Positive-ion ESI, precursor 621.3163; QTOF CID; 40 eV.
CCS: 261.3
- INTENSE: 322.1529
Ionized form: [2M+Na]+. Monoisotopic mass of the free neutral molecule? 299.1634. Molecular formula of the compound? C17H21N3O2. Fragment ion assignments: 322.1529 C17H21N3NaO2+.
